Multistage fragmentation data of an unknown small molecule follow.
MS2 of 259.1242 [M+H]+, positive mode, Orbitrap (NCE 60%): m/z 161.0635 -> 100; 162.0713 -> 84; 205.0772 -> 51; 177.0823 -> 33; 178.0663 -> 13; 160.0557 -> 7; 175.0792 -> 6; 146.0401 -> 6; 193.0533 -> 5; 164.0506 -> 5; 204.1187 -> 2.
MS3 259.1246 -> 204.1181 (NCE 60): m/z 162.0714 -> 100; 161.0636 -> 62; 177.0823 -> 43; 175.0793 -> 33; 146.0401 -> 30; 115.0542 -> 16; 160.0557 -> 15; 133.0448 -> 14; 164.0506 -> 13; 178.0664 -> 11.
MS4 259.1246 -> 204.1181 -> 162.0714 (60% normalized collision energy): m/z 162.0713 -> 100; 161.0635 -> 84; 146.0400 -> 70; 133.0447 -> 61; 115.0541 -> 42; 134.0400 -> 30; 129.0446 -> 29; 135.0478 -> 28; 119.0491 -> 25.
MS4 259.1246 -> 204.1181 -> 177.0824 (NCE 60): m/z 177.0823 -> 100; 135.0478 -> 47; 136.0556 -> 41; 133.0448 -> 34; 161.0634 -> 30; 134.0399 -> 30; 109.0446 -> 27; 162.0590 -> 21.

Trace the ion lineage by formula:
C15H16FN2O+ -(C2HNO)-> C13H15FN+ -(C3H6)-> C10H9FN+
Formula: C15H15FN2O
Smiles: Cc1cc(C(=O)NCC2CC2)c2ccc(F)cc2n1
